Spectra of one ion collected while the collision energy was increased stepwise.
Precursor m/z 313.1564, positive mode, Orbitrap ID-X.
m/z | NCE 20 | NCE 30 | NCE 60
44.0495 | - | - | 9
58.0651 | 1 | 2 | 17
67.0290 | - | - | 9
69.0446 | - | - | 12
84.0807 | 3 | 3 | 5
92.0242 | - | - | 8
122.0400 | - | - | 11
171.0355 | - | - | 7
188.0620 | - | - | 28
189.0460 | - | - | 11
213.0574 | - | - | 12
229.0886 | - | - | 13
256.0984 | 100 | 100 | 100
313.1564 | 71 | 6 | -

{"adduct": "[M+H]+", "fragments": "256.0984 C13H11FN5+; 229.0886 C12H10FN4+; 213.0574 C11H6FN4+; 188.0620 C10H7FN3+; 69.0446 C3H5N2+; 58.0651 C3H8N+", "formula": "C16H17FN6", "smiles": "CN1CCN(c2nc(N)c(C#N)c(-c3ccc(F)cc3)n2)CC1"}
